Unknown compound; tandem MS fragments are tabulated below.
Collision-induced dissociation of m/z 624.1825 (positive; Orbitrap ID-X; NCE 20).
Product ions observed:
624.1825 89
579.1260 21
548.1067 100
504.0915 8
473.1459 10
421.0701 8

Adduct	[M+H]+
Neutral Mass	623.1762
Precursor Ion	C29H28F2N7O5S+
Fragments	579.1260 C27H21F2N6O5S+
Neutral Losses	C2H7N (dimethylamine or ethylamine) to 579.1260
Formula	C29H27F2N7O5S
Rdbe	19
Class	N-phenylureas
Groups	methoxy; tertiary amine; urea; benzene ring; thiophene; pyrimidine; aryl fluoride
Smiles	c1(-n2c(=O)c3c(CN(C)C)c(-c4ccc(NC(=O)NOC)cc4)sc3n(Cc3c(F)cccc3F)c2=O)ccc(OC)nn1
Name	Relugolix
